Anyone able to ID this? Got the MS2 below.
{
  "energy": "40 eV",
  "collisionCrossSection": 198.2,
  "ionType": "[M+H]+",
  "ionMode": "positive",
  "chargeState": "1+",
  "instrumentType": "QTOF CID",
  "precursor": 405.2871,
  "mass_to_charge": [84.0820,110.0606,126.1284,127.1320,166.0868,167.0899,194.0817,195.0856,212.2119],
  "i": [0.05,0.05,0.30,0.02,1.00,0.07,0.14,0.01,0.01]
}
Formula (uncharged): C22H36N4O3. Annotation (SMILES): Cc1ccn(CC(C)(O)C(=O)N2CCN(C3CCN(C(C)C)CC3)CC2)c(=O)c1.
